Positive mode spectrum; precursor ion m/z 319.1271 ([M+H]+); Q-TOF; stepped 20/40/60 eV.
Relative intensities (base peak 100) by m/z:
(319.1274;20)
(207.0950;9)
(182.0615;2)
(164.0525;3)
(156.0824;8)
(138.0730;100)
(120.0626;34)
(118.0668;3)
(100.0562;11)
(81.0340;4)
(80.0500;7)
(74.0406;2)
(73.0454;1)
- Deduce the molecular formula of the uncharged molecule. C14H17F3N2O3
- Groups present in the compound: alcohol; urea; benzene ring; pyrrolidine; aryl fluoride
- Give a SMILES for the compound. O=C(NCCOc1ccccc1F)N1CC(F)(F)CC1CO
- Assigned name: 4,4-difluoro-N-[2-(2-fluorophenoxy)ethyl]-2-(hydroxymethyl)pyrrolidine-1-carboxamide
